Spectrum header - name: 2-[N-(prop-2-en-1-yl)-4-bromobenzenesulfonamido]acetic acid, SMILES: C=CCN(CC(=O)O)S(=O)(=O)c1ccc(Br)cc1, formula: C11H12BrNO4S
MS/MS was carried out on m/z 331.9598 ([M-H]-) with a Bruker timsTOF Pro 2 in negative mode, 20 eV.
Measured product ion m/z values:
[
m/z: 154.950 | intensity: 5 | label: C6H4Br-
m/z: 218.912 | intensity: 100 | label: C6H4BrO2S-
m/z: 273.954 | intensity: 12 | label: C9H9BrNO2S-
m/z: 331.959 | intensity: 7 | label: C11H11BrNO4S-
]
